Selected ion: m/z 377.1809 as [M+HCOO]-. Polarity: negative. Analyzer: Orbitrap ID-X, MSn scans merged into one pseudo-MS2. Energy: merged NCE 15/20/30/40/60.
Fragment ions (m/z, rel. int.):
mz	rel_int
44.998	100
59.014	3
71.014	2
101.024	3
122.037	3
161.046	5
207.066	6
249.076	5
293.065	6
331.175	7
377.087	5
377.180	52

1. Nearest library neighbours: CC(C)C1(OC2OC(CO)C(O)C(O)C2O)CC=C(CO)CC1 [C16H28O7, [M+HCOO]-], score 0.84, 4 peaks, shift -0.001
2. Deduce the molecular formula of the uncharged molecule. C16H28O7
3. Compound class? Organic oxygen compounds / Organooxygen compounds
4. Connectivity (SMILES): CC1(C)OC2(C)CCC1CC2OC1OC(CO)C(O)C(O)C1O
5. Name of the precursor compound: (1R,4S,6R)-1,3,3-Trimethyl-2-oxabicyclo[2.2.2]oct-6-yl beta-D-glucopyranoside
